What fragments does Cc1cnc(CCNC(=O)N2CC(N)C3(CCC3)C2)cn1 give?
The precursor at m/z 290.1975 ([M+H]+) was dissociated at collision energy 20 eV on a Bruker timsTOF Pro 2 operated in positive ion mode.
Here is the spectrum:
110.0971:18 121.0767:3 127.1237:100 153.1030:2 164.0825:38 290.1986:10
